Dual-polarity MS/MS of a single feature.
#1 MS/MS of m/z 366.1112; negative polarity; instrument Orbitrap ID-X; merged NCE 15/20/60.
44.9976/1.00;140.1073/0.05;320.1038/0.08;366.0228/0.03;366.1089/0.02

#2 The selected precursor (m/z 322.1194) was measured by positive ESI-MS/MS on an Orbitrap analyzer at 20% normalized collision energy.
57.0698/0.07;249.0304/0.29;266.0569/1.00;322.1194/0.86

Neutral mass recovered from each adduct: 321.1130 from 366.1112 as [M+HCOO]-; 321.1121 from 322.1194 as [M+H]+.
Formula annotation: C13H18F3N3OS
Which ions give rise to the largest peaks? from the [M+HCOO]- precursor, 320.1038 C13H17F3N3OS-
Give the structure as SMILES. CC(C)(C)NC(=O)C1CCN(c2nc(C(F)(F)F)cs2)C1
